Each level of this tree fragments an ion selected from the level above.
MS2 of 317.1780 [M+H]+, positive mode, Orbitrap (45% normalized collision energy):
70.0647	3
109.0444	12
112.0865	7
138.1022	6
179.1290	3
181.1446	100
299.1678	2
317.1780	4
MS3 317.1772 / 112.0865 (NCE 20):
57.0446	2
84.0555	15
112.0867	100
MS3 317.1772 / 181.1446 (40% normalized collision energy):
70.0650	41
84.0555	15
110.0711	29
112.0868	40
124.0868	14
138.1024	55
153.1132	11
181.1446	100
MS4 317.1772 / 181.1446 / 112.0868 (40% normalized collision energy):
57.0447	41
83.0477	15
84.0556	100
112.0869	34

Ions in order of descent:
C17H22FN4O+, minus C12H12FNO gives C5H10N3+
C17H22FN4O+, minus C8H5FO gives C9H17N4+, minus C4H7N gives C5H10N3+
{"formula": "C17H21FN4O", "smiles": "CCn1ccnc1N1CCN(C(=O)Cc2ccc(F)cc2)CC1"}
